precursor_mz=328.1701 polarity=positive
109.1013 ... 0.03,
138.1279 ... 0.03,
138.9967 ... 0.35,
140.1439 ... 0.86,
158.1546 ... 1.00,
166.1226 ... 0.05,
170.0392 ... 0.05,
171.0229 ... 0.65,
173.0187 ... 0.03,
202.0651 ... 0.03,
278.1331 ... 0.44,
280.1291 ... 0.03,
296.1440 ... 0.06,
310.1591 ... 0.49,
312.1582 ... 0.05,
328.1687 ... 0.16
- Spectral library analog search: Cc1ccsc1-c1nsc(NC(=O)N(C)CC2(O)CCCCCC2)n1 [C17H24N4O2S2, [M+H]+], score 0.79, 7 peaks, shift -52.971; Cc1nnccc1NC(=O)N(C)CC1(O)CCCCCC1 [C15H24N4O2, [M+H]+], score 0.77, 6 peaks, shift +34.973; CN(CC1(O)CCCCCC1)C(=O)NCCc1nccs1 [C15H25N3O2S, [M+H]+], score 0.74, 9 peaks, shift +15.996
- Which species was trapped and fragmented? [M+H]+
- Possible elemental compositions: C15H25N3O3S (+3.5 ppm), C14H27ClFNO4 (+4.8 ppm), C14H28Cl2FN3 (-4.9 ppm), C12H23F2N3O5 (+6.9 ppm), C20H25NOS (-8.7 ppm); 34 CHNOPSFCl formulas within 10 ppm
- Which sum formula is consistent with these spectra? C15H25N3O3S
- Precursor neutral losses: H2O (water) to 310.1591, CH4O (methanol) to 296.1440
- SMILES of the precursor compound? COCc1csc(NC(=O)N(C)CC2(O)CCCCCC2)n1
- Instrument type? Bruker timsTOF Pro 2
- Energy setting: 20 eV
- CCS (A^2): 179.6
